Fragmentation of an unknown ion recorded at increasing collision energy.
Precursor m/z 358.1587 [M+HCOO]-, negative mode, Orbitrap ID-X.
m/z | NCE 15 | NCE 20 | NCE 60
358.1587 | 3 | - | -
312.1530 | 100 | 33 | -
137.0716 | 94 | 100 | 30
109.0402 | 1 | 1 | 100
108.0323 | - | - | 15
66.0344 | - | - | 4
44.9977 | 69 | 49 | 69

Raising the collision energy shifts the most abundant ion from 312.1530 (C15H20F2N3O2-) to 109.0402 (C5H5N2O-).
- Main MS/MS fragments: 312.1530 C15H20F2N3O2-, 137.0716 C7H9N2O-, 109.0402 C5H5N2O-, 108.0323 C5H4N2O-
- Composition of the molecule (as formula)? C15H21F2N3O2
- Give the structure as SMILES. CCOc1cccc(NC(=O)NC2(C)CCC(F)(F)CC2)n1
